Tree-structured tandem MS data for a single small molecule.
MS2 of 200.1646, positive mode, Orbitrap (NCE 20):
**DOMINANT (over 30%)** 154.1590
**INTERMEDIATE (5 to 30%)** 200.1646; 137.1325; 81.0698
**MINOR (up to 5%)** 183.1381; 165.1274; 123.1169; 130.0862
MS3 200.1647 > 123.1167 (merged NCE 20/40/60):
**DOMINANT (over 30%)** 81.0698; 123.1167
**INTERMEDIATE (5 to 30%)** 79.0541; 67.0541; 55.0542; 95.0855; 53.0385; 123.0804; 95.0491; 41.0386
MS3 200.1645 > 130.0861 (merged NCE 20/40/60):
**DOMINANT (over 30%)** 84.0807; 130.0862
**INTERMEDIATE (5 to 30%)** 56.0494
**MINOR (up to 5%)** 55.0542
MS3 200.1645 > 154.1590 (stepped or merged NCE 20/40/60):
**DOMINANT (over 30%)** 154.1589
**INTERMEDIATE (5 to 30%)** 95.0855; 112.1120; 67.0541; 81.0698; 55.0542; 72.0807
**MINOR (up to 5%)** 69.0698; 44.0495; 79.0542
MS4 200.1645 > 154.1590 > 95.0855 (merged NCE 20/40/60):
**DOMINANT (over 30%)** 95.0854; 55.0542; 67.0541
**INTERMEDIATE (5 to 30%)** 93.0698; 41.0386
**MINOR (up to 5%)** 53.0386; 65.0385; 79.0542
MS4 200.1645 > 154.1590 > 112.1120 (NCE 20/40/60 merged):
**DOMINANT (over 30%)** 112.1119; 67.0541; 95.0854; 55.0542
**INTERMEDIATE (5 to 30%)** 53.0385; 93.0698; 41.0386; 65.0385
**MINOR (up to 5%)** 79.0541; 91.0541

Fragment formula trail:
C11H22NO2+ -(C2H7NO2)-> C9H15+
C11H22NO2+ -(C5H10)-> C6H12NO2+
C11H22NO2+ -(CH2O2)-> C10H20N+ -(C3H9N)-> C7H11+
C11H22NO2+ -(CH2O2)-> C10H20N+ -(C3H6)-> C7H14N+
Question: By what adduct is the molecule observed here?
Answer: [M+H]+
Question: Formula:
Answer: C11H21NO2
Question: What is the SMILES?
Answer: CC1CCC(C(C)C)C(N)(C(=O)O)C1
